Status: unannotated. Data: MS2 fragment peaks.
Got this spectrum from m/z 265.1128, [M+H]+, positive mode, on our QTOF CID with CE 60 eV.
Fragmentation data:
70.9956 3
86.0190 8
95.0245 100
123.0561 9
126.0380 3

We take [M+H]+, so the intact neutral weighs 265.1128 - 1.0073 = 264.1055 Da.
Formula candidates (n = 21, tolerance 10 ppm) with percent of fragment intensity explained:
C9H17FN4O2S -0.4 ppm, 100%
C10H21N2O2PS -2.3 ppm, 100%
C12H16N4OS +3.9 ppm, 100%
C9H14F2N4O3 +8.1 ppm, 94%
C6H16ClF3N6 -8.3 ppm, 92%
Parsimony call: C12H16N4OS (+3.9 ppm, RDBE 7) beats C9H17FN4O2S, which covers the fragments equally but needs more heteroatom kinds.
Subformula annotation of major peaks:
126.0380 C6H8NS+, loss of C6H9N3O
123.0561 C6H7N2O+, loss of C6H10N2S
95.0245 C4H3N2O+, loss of C8H14N2S
The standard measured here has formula C12H16N4OS and structure CCn1cc(C(=O)NCc2nc(C)c(C)s2)cn1.
